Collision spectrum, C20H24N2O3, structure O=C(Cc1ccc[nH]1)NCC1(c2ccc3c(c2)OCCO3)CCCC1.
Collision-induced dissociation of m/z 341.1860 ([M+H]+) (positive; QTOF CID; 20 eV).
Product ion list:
strong (>30%): 125.0711 [C6H9N2O+] 149.0601 [C9H9O2+] 205.1344 [C12H17N2O+] 217.1227 [C14H17O2+] 341.1866 [C20H25N2O3+]
medium (5-30%): 80.0490 [C5H6N+] 81.0698 [C6H9+] 98.0966 [C6H12N+] 108.0448 [C6H6NO+] 234.1494 [C14H20NO2+]
weak (<5%): 137.0707 [C7H9N2O+]
